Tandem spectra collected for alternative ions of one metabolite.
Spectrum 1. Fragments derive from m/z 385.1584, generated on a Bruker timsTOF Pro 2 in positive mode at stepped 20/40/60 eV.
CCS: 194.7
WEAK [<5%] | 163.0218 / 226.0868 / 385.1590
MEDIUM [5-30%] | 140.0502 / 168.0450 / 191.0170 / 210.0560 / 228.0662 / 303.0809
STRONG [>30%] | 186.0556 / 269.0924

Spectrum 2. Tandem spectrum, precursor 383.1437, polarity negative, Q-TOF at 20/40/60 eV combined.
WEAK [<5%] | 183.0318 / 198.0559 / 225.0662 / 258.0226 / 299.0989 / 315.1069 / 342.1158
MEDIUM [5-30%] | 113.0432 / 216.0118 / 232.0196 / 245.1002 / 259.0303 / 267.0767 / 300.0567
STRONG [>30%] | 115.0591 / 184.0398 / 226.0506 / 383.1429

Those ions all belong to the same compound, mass 384.1511 from 385.1584 as [M+H]+, 384.1510 from 383.1437 as [M-H]-.
Formula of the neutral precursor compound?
C21H24N2O3S
Propose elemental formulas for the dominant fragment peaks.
from the [M-H]- precursor, 267.0767 C15H11N2O3-; 245.1002 C15H17OS-; 226.0506 C13H8NO3-; 115.0591 C6H11S-; 113.0432 C6H9S-
Structure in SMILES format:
Cc1noc(C)c1NC(=O)c1oc2ccccc2c1CSC1CCCCC1
